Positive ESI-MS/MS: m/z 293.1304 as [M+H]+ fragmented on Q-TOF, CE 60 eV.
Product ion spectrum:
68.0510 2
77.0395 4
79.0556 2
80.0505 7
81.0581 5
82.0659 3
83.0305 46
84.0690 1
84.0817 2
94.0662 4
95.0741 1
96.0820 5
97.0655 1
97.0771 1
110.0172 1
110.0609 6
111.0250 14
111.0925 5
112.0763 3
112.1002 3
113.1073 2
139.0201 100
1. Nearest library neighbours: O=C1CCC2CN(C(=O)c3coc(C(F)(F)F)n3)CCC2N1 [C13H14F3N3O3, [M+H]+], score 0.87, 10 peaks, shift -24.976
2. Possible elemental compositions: C12H18F2N2O4 (-1.2 ppm), C15H17FN2O3 (+2.7 ppm), C15H20N2O2S (-4.9 ppm), C10H15F3N6O (-9.7 ppm); 31 CHNOPSFCl formulas within 10 ppm
3. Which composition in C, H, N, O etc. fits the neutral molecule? C15H17FN2O3
4. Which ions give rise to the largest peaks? 139.0201 C7H4FO2+, 112.1002 C6H12N2+, 111.0925 C6H11N2+, 111.0250 C6H4FO+, 96.0820 C6H10N+, 83.0305 C5H4F+, 81.0581 C5H7N+
5. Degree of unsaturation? 8
6. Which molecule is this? N-[3-(3,5-dimethyl-1,2-oxazol-4-yl)propyl]-2-fluoro-6-hydroxybenzamide
7. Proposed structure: Cc1noc(C)c1CCCNC(=O)c1c(O)cccc1F
